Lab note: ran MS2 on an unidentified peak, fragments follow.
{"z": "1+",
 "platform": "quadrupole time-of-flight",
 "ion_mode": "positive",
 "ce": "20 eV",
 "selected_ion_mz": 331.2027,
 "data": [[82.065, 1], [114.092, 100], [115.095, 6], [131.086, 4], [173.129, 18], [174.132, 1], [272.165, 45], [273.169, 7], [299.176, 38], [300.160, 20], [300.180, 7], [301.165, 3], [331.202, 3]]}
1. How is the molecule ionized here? [M+H]+
2. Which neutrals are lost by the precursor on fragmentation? CH4O (methanol) to 299.176
3. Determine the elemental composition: C19H26N2O3
4. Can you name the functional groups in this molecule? amide, methoxy, benzene ring, pyrrolidine
5. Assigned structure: CNC(=O)C1(COC)CCCN1C(=O)Cc1ccc2c(c1)CCC2
